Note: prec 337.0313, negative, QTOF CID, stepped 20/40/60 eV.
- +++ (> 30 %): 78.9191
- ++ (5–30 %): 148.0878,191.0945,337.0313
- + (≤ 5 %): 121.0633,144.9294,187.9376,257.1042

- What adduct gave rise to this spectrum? [M-H]-
- What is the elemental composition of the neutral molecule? C13H15BrN4O2
- Ion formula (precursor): C13H14BrN4O2-
- Major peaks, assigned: 257.1042 C13H13N4O2-; 191.0945 C9H11N4O-; 148.0878 C8H10N3-; 144.9294 C4H2BrO-; 78.9191 Br-
- RDB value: 8
- Any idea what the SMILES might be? Cc1nc(C2CCCCN2C(=O)c2ccoc2Br)n[nH]1
